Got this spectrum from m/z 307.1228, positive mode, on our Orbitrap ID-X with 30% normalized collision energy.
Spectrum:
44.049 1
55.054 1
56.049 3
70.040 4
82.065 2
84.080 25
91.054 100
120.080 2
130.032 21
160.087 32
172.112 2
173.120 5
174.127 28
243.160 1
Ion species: [M+H]+. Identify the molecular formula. C14H18N4O2S. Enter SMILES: O=S(=O)(Cc1ccccc1)N1CCC(n2ccnn2)CC1.
